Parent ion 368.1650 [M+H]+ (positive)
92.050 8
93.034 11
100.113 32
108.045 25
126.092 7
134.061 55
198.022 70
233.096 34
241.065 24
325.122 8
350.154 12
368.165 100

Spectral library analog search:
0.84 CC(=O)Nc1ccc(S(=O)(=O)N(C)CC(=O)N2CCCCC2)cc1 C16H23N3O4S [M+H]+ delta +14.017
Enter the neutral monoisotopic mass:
367.1566
From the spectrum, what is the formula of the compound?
C17H25N3O4S
Which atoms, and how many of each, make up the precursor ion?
C17H26N3O4S+
Which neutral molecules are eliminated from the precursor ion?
H2O (water) to 350.154
Molecular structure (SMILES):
CC(=O)Nc1ccc(S(=O)(=O)NC(C)C(=O)N2CCCCCC2)cc1
Common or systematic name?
N-(4-{[1-(azepan-1-yl)-1-oxopropan-2-yl]sulfamoyl}phenyl)acetamide
Instrument:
Bruker timsTOF Pro 2
Collision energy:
stepped 20/40/60 eV
Collision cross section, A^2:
188.6
